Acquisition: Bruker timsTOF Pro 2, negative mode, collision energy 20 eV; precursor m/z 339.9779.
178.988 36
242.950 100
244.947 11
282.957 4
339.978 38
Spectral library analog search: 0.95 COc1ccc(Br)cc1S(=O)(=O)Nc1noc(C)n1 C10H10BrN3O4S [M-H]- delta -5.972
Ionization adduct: [M-H]-
Mass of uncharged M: 340.9849
Candidate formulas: C10H7ClF3N3O3S (+0.9 ppm), C7H14Cl2NO8P (+5.2 ppm), C10HF6N3O4 (-5.7 ppm), C12H14Cl2FNOS2 (-7.7 ppm), C9H9ClFN3O6S (-9.6 ppm); 95 CHNOPSFCl formulas within 10 ppm
Deduce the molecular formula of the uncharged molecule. C10H7ClF3N3O3S
Which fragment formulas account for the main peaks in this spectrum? 242.950 C7H3ClF3O2S-, 178.988 C7H3ClF3-
Structure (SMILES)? Cc1nc(NS(=O)(=O)c2ccc(Cl)cc2C(F)(F)F)no1
